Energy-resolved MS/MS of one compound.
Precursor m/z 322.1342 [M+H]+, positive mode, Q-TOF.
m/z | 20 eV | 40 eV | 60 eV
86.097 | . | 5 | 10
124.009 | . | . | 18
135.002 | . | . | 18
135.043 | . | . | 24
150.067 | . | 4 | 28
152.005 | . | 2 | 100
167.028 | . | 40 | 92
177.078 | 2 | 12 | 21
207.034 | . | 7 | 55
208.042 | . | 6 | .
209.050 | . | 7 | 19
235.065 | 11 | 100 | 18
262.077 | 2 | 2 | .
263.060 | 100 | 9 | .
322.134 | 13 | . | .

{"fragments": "263.060 C11H11N4O2S+, 235.065 C10H11N4OS+, 209.050 C8H9N4OS+, 207.034 C8H7N4OS+, 177.078 C8H9N4O+, 86.097 C5H12N+", "formula": "C14H19N5O2S", "smiles": "COc1ccc(-n2cnnc2SC(C)C(=O)NC(C)C)cn1"}
